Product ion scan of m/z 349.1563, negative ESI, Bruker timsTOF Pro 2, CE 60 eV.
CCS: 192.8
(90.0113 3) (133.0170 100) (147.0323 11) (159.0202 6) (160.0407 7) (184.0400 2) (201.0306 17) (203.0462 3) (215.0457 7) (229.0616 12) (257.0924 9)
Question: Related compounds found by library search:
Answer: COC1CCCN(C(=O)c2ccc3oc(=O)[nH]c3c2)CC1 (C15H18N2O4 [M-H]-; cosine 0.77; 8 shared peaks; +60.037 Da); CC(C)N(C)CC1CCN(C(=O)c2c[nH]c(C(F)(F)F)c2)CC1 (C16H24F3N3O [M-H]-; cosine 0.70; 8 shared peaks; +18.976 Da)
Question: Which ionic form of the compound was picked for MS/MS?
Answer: [M-H]-
Question: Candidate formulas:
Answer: C21H22N2O3 (+1.5 ppm), C15H24F2N2O5 (-5.0 ppm), C16H28F2N2S2 (-7.5 ppm); 57 CHNOPSFCl formulas within 10 ppm
Question: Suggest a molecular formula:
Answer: C21H22N2O3
Question: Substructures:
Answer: amide; benzene ring
Question: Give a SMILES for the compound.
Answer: O=C(c1ccc2oc(=O)[nH]c2c1)N(Cc1ccccc1)C1CCCCC1
Question: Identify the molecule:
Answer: N-benzyl-N-cyclohexyl-2-oxo-2,3-dihydro-1,3-benzoxazole-5-carboxamide
